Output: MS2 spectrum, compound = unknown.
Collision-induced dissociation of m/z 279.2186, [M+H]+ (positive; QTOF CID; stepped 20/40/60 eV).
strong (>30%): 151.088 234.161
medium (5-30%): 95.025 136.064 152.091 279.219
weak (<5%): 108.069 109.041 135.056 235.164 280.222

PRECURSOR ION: C15H27N4O+
NEUTRAL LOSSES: C2H7N (dimethylamine or ethylamine) to 234.161
FORMULA: C15H26N4O
SMILES: CN(C)C(CNC(=O)c1c[nH]nc1C(C)(C)C)C1CC1
